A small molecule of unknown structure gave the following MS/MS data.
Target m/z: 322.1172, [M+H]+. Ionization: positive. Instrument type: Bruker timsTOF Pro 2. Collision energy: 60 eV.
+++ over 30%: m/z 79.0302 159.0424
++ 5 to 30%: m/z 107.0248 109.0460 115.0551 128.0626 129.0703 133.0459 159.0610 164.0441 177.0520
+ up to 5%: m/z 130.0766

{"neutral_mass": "321.1089", "fragments": "159.0610 C11H8F+; 159.0424 C8H6F3+; 129.0703 C10H9+", "formula": "C16H14F3N3O", "smiles": "c1cc(C2CCN(C(=O)c3cnccn3)C2)cc(C(F)(F)F)c1"}
